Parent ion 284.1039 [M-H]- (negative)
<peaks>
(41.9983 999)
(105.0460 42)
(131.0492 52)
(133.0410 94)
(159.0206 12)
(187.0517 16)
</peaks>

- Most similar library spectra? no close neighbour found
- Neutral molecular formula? C15H15N3O3
- Elemental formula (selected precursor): C15H14N3O3-
- SMILES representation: O=C(Nc1ccc(-c2noc(=O)[nH]2)cc1)C1CC=CCC1
- Which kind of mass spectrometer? Orbitrap ID-X
- CE: NCE 60%
